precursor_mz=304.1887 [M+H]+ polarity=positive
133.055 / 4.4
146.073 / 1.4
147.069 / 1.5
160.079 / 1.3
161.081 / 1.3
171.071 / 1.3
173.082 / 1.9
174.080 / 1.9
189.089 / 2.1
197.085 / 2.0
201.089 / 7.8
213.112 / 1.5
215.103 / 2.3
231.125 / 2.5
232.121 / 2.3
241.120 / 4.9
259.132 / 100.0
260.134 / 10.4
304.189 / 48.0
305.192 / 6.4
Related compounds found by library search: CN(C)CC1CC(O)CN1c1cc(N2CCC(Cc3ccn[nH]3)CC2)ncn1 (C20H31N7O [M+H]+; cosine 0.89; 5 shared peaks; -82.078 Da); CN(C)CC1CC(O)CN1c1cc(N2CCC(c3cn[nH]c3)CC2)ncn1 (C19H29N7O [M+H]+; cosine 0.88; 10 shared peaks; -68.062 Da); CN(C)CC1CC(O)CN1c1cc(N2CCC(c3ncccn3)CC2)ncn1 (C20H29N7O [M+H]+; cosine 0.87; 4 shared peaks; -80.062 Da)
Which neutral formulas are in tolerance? C16H24F3NO (+1.4 ppm), C14H21N7O (+2.2 ppm), C19H23F2N (+5.2 ppm), C16H27F2NS (-5.9 ppm); 15 CHNOPSFCl formulas within 10 ppm
Molecular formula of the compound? C14H21N7O
Major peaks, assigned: 259.132 C12H15N6O+, 241.120 C12H13N6+, 201.089 C9H9N6+
What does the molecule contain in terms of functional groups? alcohol, tertiary amine, pyrrolidine, pyrazole, pyrimidine
What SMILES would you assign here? CN(C)CC1CC(O)CN1c1cc(Nc2cn[nH]c2)ncn1
Instrument: Bruker timsTOF Pro 2
Which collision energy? stepped 20/40/60 eV
CCS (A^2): 175.8
